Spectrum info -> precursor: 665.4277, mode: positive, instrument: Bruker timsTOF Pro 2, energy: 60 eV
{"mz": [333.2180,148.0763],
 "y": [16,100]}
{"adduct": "[2M+H]+", "formula": "C19H28N2O3", "name": "N-[2-methyl-2-(oxan-4-yl)propyl]-2,3,4,5-tetrahydro-1,4-benzoxazepine-5-carboxamide", "smiles": "CC(C)(CNC(=O)C1NCCOc2ccccc21)C1CCOCC1"}
